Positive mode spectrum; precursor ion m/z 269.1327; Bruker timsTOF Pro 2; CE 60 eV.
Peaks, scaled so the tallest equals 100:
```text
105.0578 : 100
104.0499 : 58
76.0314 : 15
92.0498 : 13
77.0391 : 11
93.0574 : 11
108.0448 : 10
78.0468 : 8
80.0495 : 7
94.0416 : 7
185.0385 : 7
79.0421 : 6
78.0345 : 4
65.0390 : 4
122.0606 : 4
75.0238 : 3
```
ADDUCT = [M+H]+
FORMULA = C13H20N2O2S
SMILES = C=CCCNc1ccc(S(=O)(=O)NC(C)C)cc1
